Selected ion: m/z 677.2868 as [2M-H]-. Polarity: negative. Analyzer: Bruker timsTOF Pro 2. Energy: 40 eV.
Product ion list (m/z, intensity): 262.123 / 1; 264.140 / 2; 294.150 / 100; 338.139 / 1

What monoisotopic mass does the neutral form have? 339.1471
What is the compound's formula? C20H21NO4
Propose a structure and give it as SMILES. COc1ccc2c(c1)N(C(=O)c1cccc(CC(=O)O)c1)CCCC2
